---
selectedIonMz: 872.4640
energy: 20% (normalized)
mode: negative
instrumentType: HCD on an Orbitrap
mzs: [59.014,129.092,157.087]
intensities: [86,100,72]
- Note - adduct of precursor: [M+HCOO]-
- Neutral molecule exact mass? 827.4667
- Which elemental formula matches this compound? C42H69NO15
- Any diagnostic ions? 59.014 = acetate or sugar cross-ring ion
- Assigned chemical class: Carbohydrates and carbohydrate conjugates
- SMILES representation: CC1CC=CC=CC(O)C(C)CC(CC=O)C(OC2OC(C)C(OC3CC(C)(O)C(OC(=O)CC(C)C)C(C)O3)C(N(C)C)C2O)C(OC)C(OC(C)=O)CC(=O)O1
- Putative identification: josamycin
